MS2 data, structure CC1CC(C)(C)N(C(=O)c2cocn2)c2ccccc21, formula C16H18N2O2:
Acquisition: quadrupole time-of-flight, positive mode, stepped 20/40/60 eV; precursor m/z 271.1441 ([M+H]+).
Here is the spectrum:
strong (>30%): 96.009 [C4H2NO2+] 215.083 [C12H11N2O2+]
medium (5-30%): 142.066 [C10H8N+] 197.072 [C12H9N2O+] 271.145 [C16H19N2O2+]
weak (<5%): 96.045 [C5H6NO+] 201.067 [C11H9N2O2+]
CCS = 155.6
